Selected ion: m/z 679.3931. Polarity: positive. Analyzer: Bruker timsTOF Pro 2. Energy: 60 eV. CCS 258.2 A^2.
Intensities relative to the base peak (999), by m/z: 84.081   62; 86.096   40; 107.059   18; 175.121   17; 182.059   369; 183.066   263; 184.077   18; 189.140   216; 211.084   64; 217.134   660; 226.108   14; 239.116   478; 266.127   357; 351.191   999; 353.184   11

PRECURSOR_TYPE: [2M+Na]+. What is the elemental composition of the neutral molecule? C17H24N6O. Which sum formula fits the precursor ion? C34H48N12NaO2+. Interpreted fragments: 351.191 C17H24N6NaO+; 239.116 C13H16N2NaO+; 217.134 C13H17N2O+; 211.084 C11H12N2NaO+; 189.140 C12H17N2+; 182.059 C10H9NNaO+; 86.096 C5H12N+; 84.081 C5H10N+. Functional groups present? lactam; tertiary amine; benzene ring. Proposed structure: CCCn1nnnc1CN(CC)C1CCN(c2ccccc2)C1=O. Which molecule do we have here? 3-{ethyl[(1-propyl-1H-1,2,3,4-tetrazol-5-yl)methyl]amino}-1-phenylpyrrolidin-2-one.
